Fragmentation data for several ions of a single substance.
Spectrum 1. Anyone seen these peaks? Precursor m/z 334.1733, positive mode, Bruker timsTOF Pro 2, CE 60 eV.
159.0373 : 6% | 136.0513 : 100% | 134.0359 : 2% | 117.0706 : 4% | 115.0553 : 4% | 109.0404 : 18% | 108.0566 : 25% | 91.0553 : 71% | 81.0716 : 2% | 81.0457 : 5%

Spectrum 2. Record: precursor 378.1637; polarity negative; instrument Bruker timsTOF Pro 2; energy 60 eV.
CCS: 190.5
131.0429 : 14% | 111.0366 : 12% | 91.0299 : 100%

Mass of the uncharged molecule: 333.1660 from 334.1733 as [M+H]+, 333.1655 from 378.1637 as [M+HCOO]-.
formula: C18H21F2N3O
fragments: from the [M+HCOO]- precursor, 131.0429 C5H5F2N2-, 111.0366 C5H4FN2-, 91.0299 C5H3N2-
smiles: Cn1ncc(C(=O)NC2CCCC2Cc2ccccc2)c1C(F)F
